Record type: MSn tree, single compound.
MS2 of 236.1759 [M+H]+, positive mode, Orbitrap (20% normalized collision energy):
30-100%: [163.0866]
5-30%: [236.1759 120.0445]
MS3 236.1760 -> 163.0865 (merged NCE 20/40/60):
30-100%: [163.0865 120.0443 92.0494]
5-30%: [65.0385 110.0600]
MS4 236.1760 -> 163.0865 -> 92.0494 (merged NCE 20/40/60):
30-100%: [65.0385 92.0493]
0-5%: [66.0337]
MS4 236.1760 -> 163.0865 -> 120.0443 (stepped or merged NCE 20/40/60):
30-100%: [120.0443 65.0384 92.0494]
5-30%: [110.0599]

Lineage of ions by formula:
C13H22N3O+ -(C4H11N)-> C9H11N2O+ -(C3H5NO)-> C6H6N+
C13H22N3O+ -(C4H11N)-> C9H11N2O+ -(C2H5N)-> C7H6NO+
Question: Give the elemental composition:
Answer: C13H21N3O
Question: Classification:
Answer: Benzene and substituted derivatives / Benzoic acids and derivatives
Question: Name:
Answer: Procainamide
Question: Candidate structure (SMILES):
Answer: CCN(CC)CCNC(=O)c1ccc(N)cc1
